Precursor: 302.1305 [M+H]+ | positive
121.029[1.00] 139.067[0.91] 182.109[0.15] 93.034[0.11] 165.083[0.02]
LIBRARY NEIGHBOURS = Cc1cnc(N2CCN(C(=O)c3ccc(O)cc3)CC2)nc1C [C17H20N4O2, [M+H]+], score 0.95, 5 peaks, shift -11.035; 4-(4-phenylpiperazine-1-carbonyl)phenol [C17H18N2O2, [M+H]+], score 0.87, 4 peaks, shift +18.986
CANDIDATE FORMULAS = C11H19F4N3S (-1.2 ppm), C16H16FN3O2 (+1.9 ppm), C9H24N3O4PS (+2.4 ppm); 32 CHNOPSFCl formulas within 10 ppm
FORMULA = C16H16FN3O2
FRAGMENTS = 182.109 C9H13FN3+; 139.067 C7H8FN2+; 121.029 C7H5O2+
SMILES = O=C(c1ccccc1O)N1CCN(c2ncccc2F)CC1
NAME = 2-[4-(3-fluoropyridin-2-yl)piperazine-1-carbonyl]phenol
INSTRUMENT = Bruker timsTOF Pro 2
COLLISION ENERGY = 40 eV
CCS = 160.6
